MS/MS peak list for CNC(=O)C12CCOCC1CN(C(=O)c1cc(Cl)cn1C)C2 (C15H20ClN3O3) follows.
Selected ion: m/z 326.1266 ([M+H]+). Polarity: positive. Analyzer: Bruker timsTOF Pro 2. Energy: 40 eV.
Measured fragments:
78.0340|3  82.0655|4  86.9999|4  97.0653|6  114.0115|9  126.0924|36  142.0064|100
Ion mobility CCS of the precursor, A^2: 172.6
